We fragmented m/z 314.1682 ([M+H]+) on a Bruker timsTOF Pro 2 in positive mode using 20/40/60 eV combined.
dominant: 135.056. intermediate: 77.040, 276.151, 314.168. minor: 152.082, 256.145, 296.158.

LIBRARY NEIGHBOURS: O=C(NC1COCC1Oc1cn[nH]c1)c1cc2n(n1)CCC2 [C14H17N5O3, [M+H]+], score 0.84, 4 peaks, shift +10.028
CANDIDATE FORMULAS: C12H22F3N3O3 (-1.3 ppm), C15H21F2N3O2 (+2.4 ppm), C11H28N3O3PS (+6.5 ppm), C10H19F4N7 (-9.2 ppm); 25 CHNOPSFCl formulas within 10 ppm
FORMULA: C15H21F2N3O2
SMILES: O=C(NCC(F)(F)C1(O)CCCCC1)c1n[nH]c2c1CCC2
